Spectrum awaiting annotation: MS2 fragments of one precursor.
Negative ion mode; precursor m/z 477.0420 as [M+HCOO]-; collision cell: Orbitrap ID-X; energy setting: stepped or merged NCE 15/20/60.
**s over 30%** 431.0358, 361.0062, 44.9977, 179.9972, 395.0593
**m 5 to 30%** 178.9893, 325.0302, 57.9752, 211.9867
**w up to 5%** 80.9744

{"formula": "C14H14ClF5N4O2S", "name": "Padsevonil", "smiles": "COCc1nn2c(CN3CC(CC(F)(F)Cl)CC3=O)c(C(F)(F)F)nc2s1"}
